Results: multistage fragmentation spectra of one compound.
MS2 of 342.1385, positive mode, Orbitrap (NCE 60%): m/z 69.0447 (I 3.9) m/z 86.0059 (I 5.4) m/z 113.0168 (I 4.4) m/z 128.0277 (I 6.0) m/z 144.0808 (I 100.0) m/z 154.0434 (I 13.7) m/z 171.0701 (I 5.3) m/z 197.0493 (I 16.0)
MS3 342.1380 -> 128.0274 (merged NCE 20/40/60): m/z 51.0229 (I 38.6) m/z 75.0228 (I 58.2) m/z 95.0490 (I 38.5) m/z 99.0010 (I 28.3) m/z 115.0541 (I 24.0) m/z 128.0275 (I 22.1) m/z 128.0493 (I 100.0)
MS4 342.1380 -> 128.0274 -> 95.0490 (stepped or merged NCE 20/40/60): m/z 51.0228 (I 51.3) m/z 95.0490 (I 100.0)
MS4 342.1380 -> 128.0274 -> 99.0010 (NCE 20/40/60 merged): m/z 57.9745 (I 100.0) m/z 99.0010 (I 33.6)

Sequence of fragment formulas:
C17H20N5OS+ -(C13H14N2O)-> C4H6N3S+ -(CH3N)-> C3H3N2S+
{"adduct": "[M+H]+", "formula": "C17H19N5OS", "smiles": "c1cccc2c(CC(=O)NC3CN(c4nnc(C)s4)C3)cn(C)c12"}
